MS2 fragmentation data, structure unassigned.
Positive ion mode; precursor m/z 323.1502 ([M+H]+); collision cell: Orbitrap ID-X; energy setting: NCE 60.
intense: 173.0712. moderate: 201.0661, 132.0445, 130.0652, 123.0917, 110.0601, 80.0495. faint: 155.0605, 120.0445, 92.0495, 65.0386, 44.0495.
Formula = C18H18N4O2
Groups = amide; benzene ring; pyridine; pyrimidine
Smiles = CN(Cc1ccccn1)C(=O)CCc1nc2ccccc2c(=O)[nH]1
